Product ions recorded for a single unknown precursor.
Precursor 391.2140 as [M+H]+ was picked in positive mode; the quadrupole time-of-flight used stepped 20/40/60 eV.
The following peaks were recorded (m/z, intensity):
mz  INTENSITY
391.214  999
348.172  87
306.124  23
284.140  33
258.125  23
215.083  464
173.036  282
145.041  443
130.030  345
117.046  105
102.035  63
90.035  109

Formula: C23H26N4O2
Smiles: Cc1ccccc1N1CCN(C(=O)c2nn(C(C)C)c(=O)c3ccccc23)CC1
Name: 4-[4-(2-methylphenyl)piperazine-1-carbonyl]-2-(propan-2-yl)-1,2-dihydrophthalazin-1-one
